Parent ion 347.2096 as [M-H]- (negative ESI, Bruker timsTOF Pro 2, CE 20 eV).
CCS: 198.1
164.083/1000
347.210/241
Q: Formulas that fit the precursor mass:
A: C18H28N4O3 (+2.1 ppm), C17H33ClN2O3 (-3.1 ppm), C18H33FO3S (+9.9 ppm); 22 CHNOPSFCl formulas within 10 ppm
Q: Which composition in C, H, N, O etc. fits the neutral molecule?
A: C18H28N4O3
Q: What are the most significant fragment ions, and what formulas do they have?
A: 164.083 C8H10N3O-
Q: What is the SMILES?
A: N(C(=O)NCC1CCCOC1C(C)C)c1ccnc(C(=O)N(C)C)c1
